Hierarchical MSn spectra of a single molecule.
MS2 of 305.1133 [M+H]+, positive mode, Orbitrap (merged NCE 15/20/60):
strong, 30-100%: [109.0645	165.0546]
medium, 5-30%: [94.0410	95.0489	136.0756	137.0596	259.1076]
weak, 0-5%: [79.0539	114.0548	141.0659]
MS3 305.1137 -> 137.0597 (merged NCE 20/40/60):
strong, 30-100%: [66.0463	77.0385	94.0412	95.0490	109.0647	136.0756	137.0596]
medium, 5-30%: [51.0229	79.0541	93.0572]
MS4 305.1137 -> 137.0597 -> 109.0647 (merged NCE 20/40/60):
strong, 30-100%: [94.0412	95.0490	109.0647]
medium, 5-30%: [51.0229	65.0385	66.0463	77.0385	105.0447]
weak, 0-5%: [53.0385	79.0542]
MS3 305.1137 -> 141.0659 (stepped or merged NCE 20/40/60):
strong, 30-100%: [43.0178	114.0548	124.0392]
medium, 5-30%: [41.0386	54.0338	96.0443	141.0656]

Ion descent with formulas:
C15H17N2O5+ -(C7H8N2O3)-> C8H9O2+ -(CO)-> C7H9O+
C15H17N2O5+ -(C9H8O3)-> C6H9N2O2+
Formula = C15H16N2O5
Smiles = COc1ccc(C(NC(=O)Cc2cc(C)on2)C(=O)O)cc1
